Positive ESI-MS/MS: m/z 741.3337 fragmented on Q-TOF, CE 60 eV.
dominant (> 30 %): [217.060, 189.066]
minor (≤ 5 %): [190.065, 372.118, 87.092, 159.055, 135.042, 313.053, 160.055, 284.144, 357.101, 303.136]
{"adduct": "[2M+H]+", "formula": "C19H22N4O4", "smiles": "O=C(C1CC1)N1CCN(C(=O)Cn2cnc3cc(OC)ccc3c2=O)CC1"}
